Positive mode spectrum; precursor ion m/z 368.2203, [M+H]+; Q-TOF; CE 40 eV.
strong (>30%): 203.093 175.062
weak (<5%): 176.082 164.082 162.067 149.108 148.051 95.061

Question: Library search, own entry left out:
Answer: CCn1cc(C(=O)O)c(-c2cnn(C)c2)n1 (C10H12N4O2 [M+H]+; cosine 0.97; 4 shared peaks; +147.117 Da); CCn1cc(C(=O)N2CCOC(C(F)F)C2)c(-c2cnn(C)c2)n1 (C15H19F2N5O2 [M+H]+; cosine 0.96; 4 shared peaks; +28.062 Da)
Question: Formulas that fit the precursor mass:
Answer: C16H34FN3OS2 (+0.8 ppm), C19H25N7O (+2.6 ppm), C11H26F5N7O (+3.1 ppm), C16H29N7OS (-6.6 ppm); 36 CHNOPSFCl formulas within 10 ppm
Question: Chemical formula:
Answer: C19H25N7O
Question: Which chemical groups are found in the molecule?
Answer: amide; piperidine; pyrazole
Question: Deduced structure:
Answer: CCn1cc(C(=O)N2CCC(c3c[nH]nc3C)CC2)c(-c2cnn(C)c2)n1
